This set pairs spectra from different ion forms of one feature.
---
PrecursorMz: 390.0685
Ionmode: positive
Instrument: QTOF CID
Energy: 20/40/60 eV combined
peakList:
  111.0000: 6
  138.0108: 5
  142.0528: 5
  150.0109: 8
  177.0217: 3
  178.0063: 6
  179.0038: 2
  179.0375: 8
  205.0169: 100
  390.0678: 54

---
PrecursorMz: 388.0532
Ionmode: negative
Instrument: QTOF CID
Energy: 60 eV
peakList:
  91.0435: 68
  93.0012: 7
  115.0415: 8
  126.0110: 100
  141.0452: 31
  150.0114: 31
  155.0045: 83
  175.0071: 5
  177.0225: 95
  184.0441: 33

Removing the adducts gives 389.0612 from 390.0685 as [M+H]+, 389.0605 from 388.0532 as [M-H]-.
1. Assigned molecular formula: C18H16ClN3O3S
2. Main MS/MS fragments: from the [M-H]- precursor, 184.0441 C8H10NO2S-, 177.0225 C9H6ClN2-, 141.0452 C9H5N2-, 93.0012 C2H5O2S-, 91.0435 C6H5N-
3. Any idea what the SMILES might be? N(C(=O)c1cnn(-c2cccc(Cl)c2)c1)c1cccc(S(=O)(=O)CC)c1
4. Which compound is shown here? 1-(3-chlorophenyl)-N-[3-(ethanesulfonyl)phenyl]-1H-pyrazole-4-carboxamide
